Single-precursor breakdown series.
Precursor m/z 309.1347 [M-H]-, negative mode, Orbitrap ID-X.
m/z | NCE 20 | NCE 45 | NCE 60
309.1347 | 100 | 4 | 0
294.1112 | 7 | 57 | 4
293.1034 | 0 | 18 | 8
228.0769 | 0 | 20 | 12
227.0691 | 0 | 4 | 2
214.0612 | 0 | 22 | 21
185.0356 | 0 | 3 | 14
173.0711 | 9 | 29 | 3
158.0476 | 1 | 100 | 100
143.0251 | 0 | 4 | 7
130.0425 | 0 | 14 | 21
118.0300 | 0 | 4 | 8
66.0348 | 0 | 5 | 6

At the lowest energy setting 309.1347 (C17H17N4O2-) is the base peak; at the highest, 158.0476 (C9H6N2O-) is.
1. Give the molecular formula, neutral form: C17H18N4O2
2. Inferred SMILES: COc1ccc(-c2[nH]ncc2C(=O)NCCn2cccc2)cc1
